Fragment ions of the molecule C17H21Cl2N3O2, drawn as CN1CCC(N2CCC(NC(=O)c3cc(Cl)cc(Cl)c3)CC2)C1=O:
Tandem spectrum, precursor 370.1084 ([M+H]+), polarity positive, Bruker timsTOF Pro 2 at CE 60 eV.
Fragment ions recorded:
strong (>30%): 172.9571 [C7H3Cl2O+]
medium (5-30%): 82.0664 [C5H8N+] 83.0739 [C5H9N+] 98.0610 [C5H8NO+] 99.0681 [C5H9NO+] 99.0927 [C5H11N2+] 110.0973 [C7H12N+] 122.0971 [C8H12N+] 127.0878 [C6H11N2O+] 144.9614 [C6H3Cl2+] 242.0138 [C11H10Cl2NO+]
weak (<5%): 112.1127 [C7H14N+]
